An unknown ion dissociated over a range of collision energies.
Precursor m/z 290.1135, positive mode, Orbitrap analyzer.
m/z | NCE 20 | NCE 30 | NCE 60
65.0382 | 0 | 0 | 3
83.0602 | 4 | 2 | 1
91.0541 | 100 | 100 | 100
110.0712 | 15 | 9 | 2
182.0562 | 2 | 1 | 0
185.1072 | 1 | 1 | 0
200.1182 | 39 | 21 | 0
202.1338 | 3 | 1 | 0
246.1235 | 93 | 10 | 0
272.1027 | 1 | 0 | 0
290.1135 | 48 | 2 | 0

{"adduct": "[M+H]+", "fragments": "246.1235 C13H16N3O2+, 200.1182 C12H14N3+, 110.0712 C5H8N3+, 91.0541 C7H7+", "formula": "C14H15N3O4", "smiles": "C(=O)(NC(Cc1cnc[nH]1)C(=O)O)OCc1ccccc1", "name": "Z-His-OH"}
